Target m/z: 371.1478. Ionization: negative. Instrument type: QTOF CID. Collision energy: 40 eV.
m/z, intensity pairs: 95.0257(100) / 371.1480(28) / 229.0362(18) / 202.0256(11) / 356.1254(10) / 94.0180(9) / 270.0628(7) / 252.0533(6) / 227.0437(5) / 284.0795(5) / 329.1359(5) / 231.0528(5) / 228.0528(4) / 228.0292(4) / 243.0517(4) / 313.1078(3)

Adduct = [M-H]-
Precursor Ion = C17H19N6O4-
Fragments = 356.1254 C16H16N6O4-; 270.0628 C12H8N5O3-; 252.0533 C12H6N5O2-; 229.0362 C10H5N4O3-; 95.0257 C4H3N2O-
Formula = C17H20N6O4
Smiles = COc1ccc(NC(=O)c2cc(O)ncn2)c(N2CCN(C(C)=O)CC2)n1
Name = N-[2-(4-acetylpiperazin-1-yl)-6-methoxypyridin-3-yl]-6-hydroxypyrimidine-4-carboxamide
